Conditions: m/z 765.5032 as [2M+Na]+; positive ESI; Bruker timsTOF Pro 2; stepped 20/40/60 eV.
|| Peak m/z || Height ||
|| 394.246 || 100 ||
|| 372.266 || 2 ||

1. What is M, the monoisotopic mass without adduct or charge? 371.2573
2. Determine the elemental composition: C22H33N3O2
3. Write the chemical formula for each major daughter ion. 394.246 C22H33N3NaO2+
